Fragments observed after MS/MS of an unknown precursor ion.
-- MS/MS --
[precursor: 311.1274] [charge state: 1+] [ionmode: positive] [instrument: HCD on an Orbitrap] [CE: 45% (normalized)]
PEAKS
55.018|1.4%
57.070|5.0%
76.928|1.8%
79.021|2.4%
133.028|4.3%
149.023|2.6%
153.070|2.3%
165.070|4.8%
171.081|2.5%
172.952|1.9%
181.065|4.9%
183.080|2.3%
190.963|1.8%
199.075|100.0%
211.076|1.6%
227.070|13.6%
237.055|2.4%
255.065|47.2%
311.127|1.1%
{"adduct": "[M+H]+", "formula": "C19H18O4", "smiles": "CCCCOc1ccc(-c2cc3ccc(O)cc3oc2=O)cc1"}
